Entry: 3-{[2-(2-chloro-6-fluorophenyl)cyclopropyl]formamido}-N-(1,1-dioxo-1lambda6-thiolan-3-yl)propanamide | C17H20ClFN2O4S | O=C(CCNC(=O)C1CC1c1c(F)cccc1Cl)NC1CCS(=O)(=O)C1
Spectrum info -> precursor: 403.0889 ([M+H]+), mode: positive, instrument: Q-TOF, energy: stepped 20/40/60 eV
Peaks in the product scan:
{"mzs": [119.017, 133.046, 134.053, 136.044, 143.007, 149.016, 162.048, 169.023, 190.053, 197.017, 207.081, 214.044, 226.043, 268.054, 385.079, 403.090], "intensities": [2, 20, 47, 4, 19, 3, 23, 18, 4, 91, 6, 4, 5, 100, 3, 40], "ion": ["C4H7O2S+", "C9H6F+", "C9H7F+", "C4H10NO2S+", "C7H5ClF+", "", "", "", "C7H12NO3S+", "", "", "C10H10ClFNO+", "C11H10ClFNO+", "C13H12ClFNO2+", "C17H19ClFN2O3S+", "C17H21ClFN2O4S+"]}
CCS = 198.7
